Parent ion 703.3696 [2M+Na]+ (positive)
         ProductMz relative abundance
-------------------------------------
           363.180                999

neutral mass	340.1899
formula	C19H24N4O2
precursor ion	C38H48N8NaO4+
instrument	Bruker timsTOF Pro 2
collision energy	20 eV
ccs	247.8
